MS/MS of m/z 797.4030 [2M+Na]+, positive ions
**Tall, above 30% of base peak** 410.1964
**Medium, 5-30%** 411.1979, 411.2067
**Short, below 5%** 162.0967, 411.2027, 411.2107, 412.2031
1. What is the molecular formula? C23H25N5O
2. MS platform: Bruker timsTOF Pro 2
3. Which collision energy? 60 eV
4. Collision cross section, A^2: 285.6
